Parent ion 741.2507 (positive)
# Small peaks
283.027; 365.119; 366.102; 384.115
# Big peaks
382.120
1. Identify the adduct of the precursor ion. [2M+Na]+
2. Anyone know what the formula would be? C18H21N3O3S
3. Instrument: Bruker timsTOF Pro 2
4. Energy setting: 60 eV
5. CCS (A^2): 253.4
